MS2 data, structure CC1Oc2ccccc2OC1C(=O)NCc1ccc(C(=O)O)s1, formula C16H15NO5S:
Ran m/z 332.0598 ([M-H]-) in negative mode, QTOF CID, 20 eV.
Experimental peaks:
107.0378 6
108.0220 100
149.0609 22
153.0375 15
175.0408 23
180.0488 12
181.0329 24
192.0668 8
204.0489 49
260.0751 18
288.0710 54
